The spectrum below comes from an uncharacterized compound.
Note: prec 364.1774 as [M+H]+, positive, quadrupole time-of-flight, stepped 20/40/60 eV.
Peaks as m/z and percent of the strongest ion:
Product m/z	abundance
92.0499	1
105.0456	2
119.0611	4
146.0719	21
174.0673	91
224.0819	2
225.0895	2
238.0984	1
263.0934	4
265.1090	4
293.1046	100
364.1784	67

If [M+H]+ is correct, the neutral compound is 364.1774 - 1.0073 = 363.1701 Da.
Considering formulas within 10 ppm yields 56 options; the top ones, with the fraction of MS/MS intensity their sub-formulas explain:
C15H24F3N5S -0.9 ppm, 96%
C20H21N5O2 +1.6 ppm, 100%
C18H26N3O3P -2.9 ppm, 95%
Note: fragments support C20H21N5O2 best. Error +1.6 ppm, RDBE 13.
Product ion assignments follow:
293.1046 C16H13N4O2+, loss of pyrrolidine (C4H9N)
265.1090 C15H13N4O+, loss of C5H9NO
263.0934 C15H11N4O+, loss of C5H11NO
174.0673 C9H8N3O+, loss of C11H14N2O
146.0719 C8H8N3+, loss of C12H14N2O2
119.0611 C7H7N2+, loss of C13H15N3O2
Observed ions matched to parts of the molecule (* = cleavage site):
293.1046 *C(=O)c1cccc(NC(=O)c2cnc3c(c2)c(C)nn3C)c1
265.1090 *c1cccc(NC(=O)c2cnc3c(c2)c(C)nn3C)c1
263.0934 *c1cccc(NC(=O)c2cnc3c(c2)c(C)nn3C)c1
174.0673 *C(=O)c1cnc2c(c1)c(C)nn2C
With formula C20H21N5O2, the structure that explains the spectrum is Cc1nn(C)c2ncc(C(=O)Nc3cccc(C(=O)N4CCCC4)c3)cc12.
